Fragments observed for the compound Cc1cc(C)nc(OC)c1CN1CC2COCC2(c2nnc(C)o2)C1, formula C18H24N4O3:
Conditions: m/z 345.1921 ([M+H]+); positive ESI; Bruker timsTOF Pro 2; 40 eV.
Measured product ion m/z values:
30-100%: 120.082 [C8H10N+]	150.092 [C9H12NO+]
5-30%: 122.097 [C8H12N+]
0-5%: 77.039 [C6H5+]	93.071	107.074 [C7H9N+]	138.092 [C8H12NO+]
